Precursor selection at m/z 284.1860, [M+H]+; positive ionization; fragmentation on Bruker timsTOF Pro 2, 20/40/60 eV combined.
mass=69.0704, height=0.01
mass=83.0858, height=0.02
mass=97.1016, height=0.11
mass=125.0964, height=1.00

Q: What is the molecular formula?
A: C15H25NO4
Q: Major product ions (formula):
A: 125.0964 C8H13O+, 97.1016 C7H13+
Q: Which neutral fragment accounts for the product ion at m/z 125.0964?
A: C7H13NO3
Q: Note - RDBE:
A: 4
Q: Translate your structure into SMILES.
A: COC(=O)C1(NC(=O)C2C(C)(C)C2(C)C)CCOCC1
